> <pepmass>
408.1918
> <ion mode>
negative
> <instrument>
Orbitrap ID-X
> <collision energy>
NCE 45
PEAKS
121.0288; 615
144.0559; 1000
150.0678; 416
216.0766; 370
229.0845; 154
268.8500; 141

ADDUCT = [M-H]-
CANDIDATE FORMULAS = C23H27N3O4 (-2.6 ppm), C12H28F4N7O2P (+3.1 ppm), C16H32F4NO4P (-3.5 ppm); 45 CHNOPSFCl formulas within 5 ppm
FORMULA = C23H27N3O4
SMILES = CCOC(=O)c1nc(NCCc2ccc(OCC)c(OCC)c2)c2ccccc2n1
